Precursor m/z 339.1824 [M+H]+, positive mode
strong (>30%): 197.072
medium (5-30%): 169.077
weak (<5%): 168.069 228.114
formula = C19H22N4O2
precursor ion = C19H23N4O2+
fragments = 197.072 C12H9N2O+, 169.077 C11H9N2+
smiles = CN(CCN1CCCC1=O)C(=O)c1ccc(Nc2ccncc2)cc1
instrument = Bruker timsTOF Pro 2
collision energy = 40 eV
ccs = 182.2
